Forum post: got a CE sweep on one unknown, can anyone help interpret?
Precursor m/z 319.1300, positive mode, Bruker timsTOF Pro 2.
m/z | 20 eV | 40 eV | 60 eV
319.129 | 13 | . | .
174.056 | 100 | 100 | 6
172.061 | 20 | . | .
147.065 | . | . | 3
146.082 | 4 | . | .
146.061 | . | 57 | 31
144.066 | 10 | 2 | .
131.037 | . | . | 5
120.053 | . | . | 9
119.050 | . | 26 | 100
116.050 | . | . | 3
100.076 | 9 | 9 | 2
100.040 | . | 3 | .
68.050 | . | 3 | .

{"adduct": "[M+H]+", "fragments": "174.056 C10H8NO2+, 172.061 C7H10NO4+, 146.061 C9H8NO+", "formula": "C16H18N2O5", "name": "3-methoxy-1-(5-methoxy-1H-indole-2-carbonyl)pyrrolidine-3-carboxylic acid", "smiles": "COc1ccc2[nH]c(C(=O)N3CCC(OC)(C(=O)O)C3)cc2c1"}
